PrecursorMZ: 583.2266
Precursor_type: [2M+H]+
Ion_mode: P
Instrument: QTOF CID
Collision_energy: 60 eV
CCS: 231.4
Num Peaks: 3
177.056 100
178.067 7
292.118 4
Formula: C15H17NO5
Precursor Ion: C30H35N2O10+
Fragments: 292.118 C15H18NO5+, 177.056 C10H9O3+
Smiles: O=C(O)C1CCN(C(=O)c2ccc3c(c2)OCCCO3)C1
